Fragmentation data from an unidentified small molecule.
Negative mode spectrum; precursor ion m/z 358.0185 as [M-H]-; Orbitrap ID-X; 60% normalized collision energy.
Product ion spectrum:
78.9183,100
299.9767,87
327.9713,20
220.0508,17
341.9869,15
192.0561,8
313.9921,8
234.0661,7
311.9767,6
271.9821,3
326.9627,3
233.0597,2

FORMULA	C16H14BrN3O2
SMILES	COc1cc2ncnc(Nc3cccc(Br)c3)c2cc1OC
